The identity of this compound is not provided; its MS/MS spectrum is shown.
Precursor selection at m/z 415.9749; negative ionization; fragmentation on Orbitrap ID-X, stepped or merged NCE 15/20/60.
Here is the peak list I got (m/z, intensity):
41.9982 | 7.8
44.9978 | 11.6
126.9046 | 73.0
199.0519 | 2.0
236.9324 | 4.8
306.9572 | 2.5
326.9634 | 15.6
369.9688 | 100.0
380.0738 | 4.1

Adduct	[M+HCOO]-
Neutral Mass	370.9778
Precursor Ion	C10H12FIN3O6-
Fragments	369.9688 C9H10FIN3O4-, 326.9634 C8H9FIN2O3-, 236.9324 C5H3FIN2-, 126.9046 I-, 41.9982 CNO-
Neutral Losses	CH2O2 (formic acid from the adduct) to 369.9688
Diagnostic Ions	126.9046 = iodide; 41.9982 = cyanate
Formula	C9H11FIN3O4
Rdbe	5
Class	Pyrimidine 2-deoxyribonucleosides
Groups	alcohol; pyrimidine
Name	Fiacitabine
Smiles	C1(O)C(CO)OC(n2cc(I)c(N)nc2=O)C1F
